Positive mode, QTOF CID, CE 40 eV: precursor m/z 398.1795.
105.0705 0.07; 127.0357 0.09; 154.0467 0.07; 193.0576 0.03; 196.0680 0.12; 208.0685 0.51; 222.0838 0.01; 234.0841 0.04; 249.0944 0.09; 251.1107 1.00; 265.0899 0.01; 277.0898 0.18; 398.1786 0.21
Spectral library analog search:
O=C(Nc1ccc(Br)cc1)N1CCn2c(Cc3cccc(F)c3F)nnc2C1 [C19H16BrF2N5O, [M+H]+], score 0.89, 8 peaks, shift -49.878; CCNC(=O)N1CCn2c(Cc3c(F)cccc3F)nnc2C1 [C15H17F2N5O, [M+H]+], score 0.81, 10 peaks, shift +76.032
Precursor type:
[M+H]+
Suggest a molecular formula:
C21H21F2N5O
What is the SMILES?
N(CCc1ccccc1)C(=O)N1CCn2c(Cc3cccc(F)c3F)nnc2C1
